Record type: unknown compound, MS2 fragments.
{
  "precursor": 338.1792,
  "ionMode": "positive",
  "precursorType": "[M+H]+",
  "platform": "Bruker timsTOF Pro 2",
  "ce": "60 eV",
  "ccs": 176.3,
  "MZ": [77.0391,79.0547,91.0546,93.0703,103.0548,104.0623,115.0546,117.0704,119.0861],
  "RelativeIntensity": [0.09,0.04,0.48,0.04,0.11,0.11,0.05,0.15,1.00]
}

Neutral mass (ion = [M+H]+): 338.1792 - 1.0073 = 337.1719 Da.
Of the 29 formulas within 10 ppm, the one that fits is C18H27NO3S (+2.3 ppm, RDBE 6).
Key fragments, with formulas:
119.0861 C9H11+, loss of C9H17NO3S
117.0704 C9H9+, loss of C9H19NO3S
104.0623 C8H8+, loss of C10H20NO3S
103.0548 C8H7+, loss of C10H21NO3S
91.0546 C7H7+, loss of C11H21NO3S; benzyl/tropylium
Structural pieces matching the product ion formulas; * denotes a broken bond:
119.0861 *Cc1c(C)cccc1C
117.0704 *Cc1c(C)cccc1C
104.0623 *c1c(C)cccc1C
103.0548 *c1c(C)cccc1C
Match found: C18H27NO3S / Cc1cccc(C)c1CN(CC1CCCO1)C1CCS(=O)(=O)C1
Stereochemistry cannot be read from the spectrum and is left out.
